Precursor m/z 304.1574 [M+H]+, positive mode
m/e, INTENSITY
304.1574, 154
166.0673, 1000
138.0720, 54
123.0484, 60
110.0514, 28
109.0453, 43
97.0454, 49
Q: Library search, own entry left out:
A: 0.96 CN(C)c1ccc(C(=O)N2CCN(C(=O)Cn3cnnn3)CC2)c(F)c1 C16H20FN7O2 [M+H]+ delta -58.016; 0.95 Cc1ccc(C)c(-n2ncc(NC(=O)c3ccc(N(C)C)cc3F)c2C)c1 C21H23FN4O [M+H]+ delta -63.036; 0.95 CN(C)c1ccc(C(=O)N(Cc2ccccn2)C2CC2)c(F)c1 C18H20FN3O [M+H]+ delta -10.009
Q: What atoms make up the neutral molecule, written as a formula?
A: C15H18FN5O
Q: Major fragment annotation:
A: 166.0673 C9H9FNO+; 138.0720 C8H9FN+; 123.0484 C7H6FN+; 109.0453 C7H6F+; 97.0454 C6H6F+
Q: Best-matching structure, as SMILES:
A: Cc1nnc(NC(=O)c2ccc(N(C)C)cc2F)n1C1CC1
Q: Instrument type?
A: Bruker timsTOF Pro 2
Q: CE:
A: stepped 20/40/60 eV
Q: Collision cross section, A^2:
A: 168.2
